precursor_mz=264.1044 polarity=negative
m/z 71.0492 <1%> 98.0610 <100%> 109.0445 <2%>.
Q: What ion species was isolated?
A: [M-H]-
Q: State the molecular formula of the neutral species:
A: C14H16FNO3
Q: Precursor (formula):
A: C14H15FNO3-
Q: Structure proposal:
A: C1(C(=O)O)(C(=O)N(C)CCc2ccc(F)cc2)CC1
Q: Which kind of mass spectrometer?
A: Bruker timsTOF Pro 2
Q: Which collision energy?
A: 60 eV
Q: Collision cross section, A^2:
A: 161.4
